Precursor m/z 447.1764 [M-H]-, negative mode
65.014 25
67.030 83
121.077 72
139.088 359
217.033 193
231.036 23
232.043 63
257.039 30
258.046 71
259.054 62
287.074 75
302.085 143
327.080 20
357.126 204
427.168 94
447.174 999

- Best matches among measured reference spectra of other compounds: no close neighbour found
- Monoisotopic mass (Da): 448.1835
- Molecular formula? C21H23F3N6O2
- MS2 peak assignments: 427.168 C21H21F2N6O2-; 259.054 C11H5F2N6-
- Suggested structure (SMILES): OC1CCC(Nc2ncc3nc(Nc4c(F)cc(F)cc4F)n(C4CCOC4)c3n2)CC1
- Which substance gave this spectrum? Tanzisertib
- MS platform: Orbitrap ID-X
- Energy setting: NCE 20/45/60 merged
